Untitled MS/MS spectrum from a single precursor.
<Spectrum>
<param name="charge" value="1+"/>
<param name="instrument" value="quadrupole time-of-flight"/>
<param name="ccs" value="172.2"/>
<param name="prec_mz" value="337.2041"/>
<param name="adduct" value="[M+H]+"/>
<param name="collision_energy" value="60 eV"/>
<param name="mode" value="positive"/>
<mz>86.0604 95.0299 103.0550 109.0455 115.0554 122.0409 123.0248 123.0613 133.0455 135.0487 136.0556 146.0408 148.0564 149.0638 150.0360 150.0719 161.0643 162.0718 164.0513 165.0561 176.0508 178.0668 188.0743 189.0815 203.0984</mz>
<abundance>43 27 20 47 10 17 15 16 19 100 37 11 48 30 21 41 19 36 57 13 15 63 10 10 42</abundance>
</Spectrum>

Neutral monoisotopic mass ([M+H]+): 337.2041 - 1.0073 = 336.1968 Da
Mass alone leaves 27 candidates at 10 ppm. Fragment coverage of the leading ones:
C17H25FN4O2 +2.0 ppm, 95%
C12H28N6O3S +7.3 ppm, 73%
C22H25FN2 -10.0 ppm, 87%
Peak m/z 86.0604 is consistent with C4H8NO+, a subformula of C17H25FN4O2 but not of C22H25FN2.
Chosen: C17H25FN4O2. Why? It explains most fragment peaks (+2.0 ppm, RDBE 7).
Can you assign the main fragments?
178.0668 C10H9FNO+, loss of C7H17N3O
164.0513 C9H7FNO+, loss of C8H19N3O
148.0564 C9H7FN+, loss of C8H19N3O2
135.0487 C8H6FN+, loss of C9H20N3O2
109.0455 C7H6F+, loss of C10H20N4O2; fluorobenzyl
Answer: C17H25FN4O2, CC(C)N(CC(N)=O)C(=O)c1cc(F)ccc1N1CCN(C)CC1
